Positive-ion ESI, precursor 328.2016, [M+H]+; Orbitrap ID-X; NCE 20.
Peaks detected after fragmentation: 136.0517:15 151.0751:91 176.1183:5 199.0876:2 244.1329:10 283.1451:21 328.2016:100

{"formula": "C19H25N3O2", "smiles": "COc1cccc(CN2CCN(Cc3cccnc3)CC2)c1OC"}
